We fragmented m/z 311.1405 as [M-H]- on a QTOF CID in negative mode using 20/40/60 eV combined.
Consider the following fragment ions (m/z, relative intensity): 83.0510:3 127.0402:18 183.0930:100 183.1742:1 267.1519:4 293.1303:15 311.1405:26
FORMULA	C18H20N2O3
SMILES	Cc1ccc(-c2ccncc2)cc1NC(=O)CC(C)(C)C(=O)O
